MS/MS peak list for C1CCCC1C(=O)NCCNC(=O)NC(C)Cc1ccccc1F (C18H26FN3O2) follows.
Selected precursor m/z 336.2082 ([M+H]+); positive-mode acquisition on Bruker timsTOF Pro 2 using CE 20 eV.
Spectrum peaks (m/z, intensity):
strong (>30%): 157.1341 [C8H17N2O+] 140.1074 [C8H14NO+] 154.1034 [C9H13FN+]
medium (5-30%): 183.1136 [C9H15N2O2+] 87.0556 [C3H7N2O+] 137.0768 [C9H10F+] 97.0652 [C6H9O+]
weak (<5%): 109.0455 [C7H6F+] 336.2085 [C18H27FN3O2+]
CCS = 183.9
